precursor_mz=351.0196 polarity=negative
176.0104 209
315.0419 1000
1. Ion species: [M+Cl]-
2. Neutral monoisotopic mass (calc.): 316.0502
3. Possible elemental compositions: C17H13ClO4 (-0.1 ppm), C13H11F3N2O2S (+2.7 ppm), C14H14ClFO5 (-3.7 ppm), C18H9ClN4 (-4.4 ppm), C10H15ClF6S (+4.7 ppm); 43 CHNOPSFCl formulas within 5 ppm
4. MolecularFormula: C17H13ClO4
5. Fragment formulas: 315.0419 C17H12ClO4-
6. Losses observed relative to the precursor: ClH (hydrogen chloride) to 315.0419
7. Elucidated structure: Cc1cc(Oc2coc3cc(O)ccc3c2=O)cc(C)c1Cl
8. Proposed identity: 3-(4-chloro-3,5-dimethylphenoxy)-7-hydroxy-4H-chromen-4-one
9. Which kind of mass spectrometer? Orbitrap ID-X
10. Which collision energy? merged NCE 20/30/60
